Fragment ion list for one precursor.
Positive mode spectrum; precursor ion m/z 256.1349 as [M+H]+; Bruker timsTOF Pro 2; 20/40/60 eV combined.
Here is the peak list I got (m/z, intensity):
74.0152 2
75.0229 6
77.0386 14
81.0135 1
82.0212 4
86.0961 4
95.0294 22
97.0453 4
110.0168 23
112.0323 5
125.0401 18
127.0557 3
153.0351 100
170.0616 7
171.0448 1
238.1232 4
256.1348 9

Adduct [M+H]+ -> M = 256.1349 - 1.0073 = 255.1276 Da
With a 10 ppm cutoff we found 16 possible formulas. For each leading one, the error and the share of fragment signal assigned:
C6H18FN7OS -0.5 ppm, 73%
C13H18FNO3 +2.2 ppm, 100%
C16H17NO2 +6.6 ppm, 86%
C6H15F2N7O2 +8.2 ppm, 78%
Since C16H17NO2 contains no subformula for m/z 95.0294, and C13H18FNO3 yields C6H4F+, the latter is preferred.
Best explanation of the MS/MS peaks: C13H18FNO3 (+2.2 ppm, RDBE 5).
Major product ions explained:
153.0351 C8H6FO2+, loss of C5H13NO
125.0401 C7H6FO+, loss of C6H13NO2
110.0168 C6H3FO+, loss of C7H16NO2
95.0294 C6H4F+, loss of C7H15NO3
77.0386 C6H5+, loss of C7H14FNO3; phenyl
Here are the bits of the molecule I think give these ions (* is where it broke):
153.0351 *C(=O)c1cccc(OC)c1F
125.0401 *c1cccc(OC)c1F
110.0168 *Oc1cccc(*)c1F
95.0294 *c1cccc(*)c1F
Answer: C13H18FNO3, COc1cccc(C(=O)NC(CO)C(C)C)c1F
